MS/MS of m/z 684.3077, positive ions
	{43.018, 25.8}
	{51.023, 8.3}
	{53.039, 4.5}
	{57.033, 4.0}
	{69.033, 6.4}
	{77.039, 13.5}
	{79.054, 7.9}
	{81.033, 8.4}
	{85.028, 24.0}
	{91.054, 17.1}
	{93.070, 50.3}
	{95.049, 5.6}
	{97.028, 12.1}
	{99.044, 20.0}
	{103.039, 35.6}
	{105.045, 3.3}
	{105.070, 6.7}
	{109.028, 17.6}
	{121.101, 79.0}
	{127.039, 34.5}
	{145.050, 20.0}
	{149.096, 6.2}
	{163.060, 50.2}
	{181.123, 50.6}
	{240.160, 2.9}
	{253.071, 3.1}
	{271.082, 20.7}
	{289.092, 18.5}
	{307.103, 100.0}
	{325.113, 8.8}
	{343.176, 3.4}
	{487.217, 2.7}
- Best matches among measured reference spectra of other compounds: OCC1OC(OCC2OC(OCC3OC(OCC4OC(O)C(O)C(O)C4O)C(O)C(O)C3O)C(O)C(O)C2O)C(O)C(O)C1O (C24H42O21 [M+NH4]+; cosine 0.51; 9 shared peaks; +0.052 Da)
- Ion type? [M+NH4]+
- What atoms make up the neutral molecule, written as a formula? C29H46O17
- Identify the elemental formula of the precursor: C29H50NO17+
- Name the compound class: Lipids and lipid-like molecules / Saccharolipids
- Connectivity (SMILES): C=CC(C)(CCC=C(C)C(=O)OC)OC1OC(COC(=O)CC(C)(O)CC(=O)O)C(OC2OC(CO)C(O)C(O)C2O)C(O)C1O
- Instrument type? Orbitrap ID-X, MSn scans merged into one pseudo-MS2
- Energy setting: NCE 15/20/40/60 merged
